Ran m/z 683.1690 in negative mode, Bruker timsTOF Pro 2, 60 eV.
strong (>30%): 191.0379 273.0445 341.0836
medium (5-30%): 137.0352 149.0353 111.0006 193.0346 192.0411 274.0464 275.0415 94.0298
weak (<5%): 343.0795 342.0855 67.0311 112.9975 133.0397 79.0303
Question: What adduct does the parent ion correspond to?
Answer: [2M-H]-
Question: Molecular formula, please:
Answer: C17H15ClN4O2
Question: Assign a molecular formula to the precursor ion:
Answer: C34H29Cl2N8O4-
Question: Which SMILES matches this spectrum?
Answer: O=C(NCC(c1ccc(Cl)cc1)n1ccnc1)c1cc[nH]c(=O)c1
